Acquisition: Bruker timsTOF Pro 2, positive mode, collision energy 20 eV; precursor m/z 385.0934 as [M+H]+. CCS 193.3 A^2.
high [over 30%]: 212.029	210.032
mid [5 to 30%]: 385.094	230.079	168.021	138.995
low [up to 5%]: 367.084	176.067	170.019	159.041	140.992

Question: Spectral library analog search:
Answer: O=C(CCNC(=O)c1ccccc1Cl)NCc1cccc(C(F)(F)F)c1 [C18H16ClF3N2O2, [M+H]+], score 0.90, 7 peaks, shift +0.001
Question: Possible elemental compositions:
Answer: C14H18ClN6O3P (-1.4 ppm), C15H18Cl2N6O2 (-1.8 ppm), C18H16ClF3N2O2 (+2.3 ppm), C18H13F5N2O2 (-9.4 ppm); 183 CHNOPSFCl formulas within 10 ppm
Question: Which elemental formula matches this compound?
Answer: C18H16ClF3N2O2
Question: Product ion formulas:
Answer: 210.032 C10H9ClNO2+; 168.021 C8H7ClNO+; 138.995 C7H4ClO+
Question: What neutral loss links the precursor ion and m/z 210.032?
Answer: C8H8F3N
Question: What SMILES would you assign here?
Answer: O=C(CCNC(=O)c1ccc(Cl)cc1)NCc1cccc(C(F)(F)F)c1
